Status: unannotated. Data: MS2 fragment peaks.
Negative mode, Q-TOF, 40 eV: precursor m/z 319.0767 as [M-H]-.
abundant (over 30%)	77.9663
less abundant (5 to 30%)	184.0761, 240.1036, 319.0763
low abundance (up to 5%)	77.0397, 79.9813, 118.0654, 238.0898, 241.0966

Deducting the [M-H]- adduct from the precursor gives 319.0767 + 1.0073 = 320.0840 Da.
Formula: C15H16N2O4S, +2.8 ppm, RDBE 9 (one of 80 candidates at 10 ppm).
Fragment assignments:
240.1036 C15H14NO2-, loss of HNO2S
184.0761 C12H10NO-, loss of C3H5NO3S
77.9663 NO2S-, loss of C15H15NO2
Substructure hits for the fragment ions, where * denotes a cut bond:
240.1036 *c1ccc(C(=O)N2CCCC2c2ccccc2)o1
77.9663 *S(N)(=O)=O
With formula C15H16N2O4S, the structure that explains the spectrum is NS(=O)(=O)c1ccc(C(=O)N2CCCC2c2ccccc2)o1.
